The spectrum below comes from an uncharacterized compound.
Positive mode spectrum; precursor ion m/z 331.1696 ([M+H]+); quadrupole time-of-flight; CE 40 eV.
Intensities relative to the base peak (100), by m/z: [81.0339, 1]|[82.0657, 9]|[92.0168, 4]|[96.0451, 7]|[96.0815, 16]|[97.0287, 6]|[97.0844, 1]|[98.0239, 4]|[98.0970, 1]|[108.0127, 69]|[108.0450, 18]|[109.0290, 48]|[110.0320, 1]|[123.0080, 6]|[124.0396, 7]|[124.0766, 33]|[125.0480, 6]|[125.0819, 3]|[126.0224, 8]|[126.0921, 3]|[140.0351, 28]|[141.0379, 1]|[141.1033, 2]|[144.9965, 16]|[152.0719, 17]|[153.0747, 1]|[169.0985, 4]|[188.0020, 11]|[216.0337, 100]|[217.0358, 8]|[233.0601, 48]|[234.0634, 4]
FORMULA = C15H26N2O4S
SMILES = CCC(CC)(CC)NC(=O)c1cc(S(=O)(=O)N(C)C)oc1C
